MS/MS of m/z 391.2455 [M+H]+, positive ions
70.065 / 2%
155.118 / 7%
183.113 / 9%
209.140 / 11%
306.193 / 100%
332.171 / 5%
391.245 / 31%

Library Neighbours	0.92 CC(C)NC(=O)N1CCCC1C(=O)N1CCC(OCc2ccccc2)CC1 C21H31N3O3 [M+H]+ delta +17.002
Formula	C19H30N6O3
Precursor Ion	C19H31N6O3+
Name	(2S)-2-[4-(4-methoxypyrimidin-2-yl)-1,4-diazepane-1-carbonyl]-N-(propan-2-yl)pyrrolidine-1-carboxamide
Smiles	COc1ccnc(N2CCCN(C(=O)C3CCCN3C(=O)NC(C)C)CC2)n1
Instrument	Bruker timsTOF Pro 2
Collision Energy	20 eV
Ccs	190.2
